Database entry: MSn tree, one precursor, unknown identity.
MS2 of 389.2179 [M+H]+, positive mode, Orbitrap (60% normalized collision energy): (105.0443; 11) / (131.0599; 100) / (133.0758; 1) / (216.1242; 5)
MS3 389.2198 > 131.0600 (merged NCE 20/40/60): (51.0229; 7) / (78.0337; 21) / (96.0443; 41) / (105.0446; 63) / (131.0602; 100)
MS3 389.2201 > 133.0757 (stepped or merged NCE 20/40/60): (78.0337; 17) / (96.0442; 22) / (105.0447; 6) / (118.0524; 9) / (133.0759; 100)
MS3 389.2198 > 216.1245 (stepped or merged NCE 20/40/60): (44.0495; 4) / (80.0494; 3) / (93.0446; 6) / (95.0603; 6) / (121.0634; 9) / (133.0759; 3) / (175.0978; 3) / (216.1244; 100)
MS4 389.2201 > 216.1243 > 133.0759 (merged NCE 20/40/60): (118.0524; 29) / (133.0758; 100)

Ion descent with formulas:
C21H25N8+ -(C13H18N6)-> C8H7N2+
C21H25N8+ -(C13H16N6)-> C8H9N2+
C21H25N8+ -(C10H11N3)-> C11H14N5+ -(C3H5N3)-> C8H9N2+
Question: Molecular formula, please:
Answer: C21H24N8
Question: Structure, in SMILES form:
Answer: Cc1cc(C)n(-c2cc(N3CCN(Cc4cn5ccccc5n4)CC3)ncn2)n1
